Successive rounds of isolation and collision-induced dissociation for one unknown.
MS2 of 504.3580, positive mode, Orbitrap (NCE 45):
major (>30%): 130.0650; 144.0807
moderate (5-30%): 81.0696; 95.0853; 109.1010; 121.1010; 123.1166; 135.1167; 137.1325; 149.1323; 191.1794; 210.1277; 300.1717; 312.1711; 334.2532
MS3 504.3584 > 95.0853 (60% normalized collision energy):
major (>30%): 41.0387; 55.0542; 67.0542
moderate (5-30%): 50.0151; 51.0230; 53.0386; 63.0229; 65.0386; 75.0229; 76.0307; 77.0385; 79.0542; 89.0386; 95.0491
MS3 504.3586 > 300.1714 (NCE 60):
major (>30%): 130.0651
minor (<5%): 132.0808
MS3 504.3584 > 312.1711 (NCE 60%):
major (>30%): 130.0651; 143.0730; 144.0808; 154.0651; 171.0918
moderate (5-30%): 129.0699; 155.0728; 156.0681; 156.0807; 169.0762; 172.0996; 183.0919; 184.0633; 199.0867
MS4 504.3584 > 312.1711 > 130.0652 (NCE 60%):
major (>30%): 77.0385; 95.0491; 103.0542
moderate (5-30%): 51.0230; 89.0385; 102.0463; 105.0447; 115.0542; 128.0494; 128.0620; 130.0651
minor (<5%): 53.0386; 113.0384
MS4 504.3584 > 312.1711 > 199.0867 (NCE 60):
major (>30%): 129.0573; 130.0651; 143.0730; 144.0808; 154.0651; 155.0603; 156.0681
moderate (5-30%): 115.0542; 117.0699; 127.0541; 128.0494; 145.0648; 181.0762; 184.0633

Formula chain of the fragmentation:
C32H46N3O2+ -(C25H35N3O2)-> C7H11+
C32H46N3O2+ -(C15H24)-> C17H22N3O2+
C32H46N3O2+ -(C14H24)-> C18H22N3O2+ -(C9H14N2O2)-> C9H8N+
C32H46N3O2+ -(C14H24)-> C18H22N3O2+ -(C6H11NO)-> C12H11N2O+
1. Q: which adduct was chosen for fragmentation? [M+H]+
2. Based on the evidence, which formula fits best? C32H45N3O2
3. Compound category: Indoles and derivatives / Pyrroloindoles
4. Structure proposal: CC(C)CC1NC(=O)C2CC34CC5C6(C)CCCC(C)(C)C6CCC5(C)N(c5ccccc53)C4N2C1=O
